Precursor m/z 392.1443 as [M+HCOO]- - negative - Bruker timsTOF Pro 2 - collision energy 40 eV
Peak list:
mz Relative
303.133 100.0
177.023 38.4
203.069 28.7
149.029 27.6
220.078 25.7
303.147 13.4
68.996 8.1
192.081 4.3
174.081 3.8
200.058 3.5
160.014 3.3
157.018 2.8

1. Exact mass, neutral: 347.1457
2. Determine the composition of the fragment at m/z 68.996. CF3-
3. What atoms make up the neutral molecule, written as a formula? C15H20F3N3O3
4. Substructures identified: amide; urea; benzene ring; trifluoromethyl
5. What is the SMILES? CC(C)Oc1ccc(CNC(=O)C(C)NC(N)=O)c(C(F)(F)F)c1
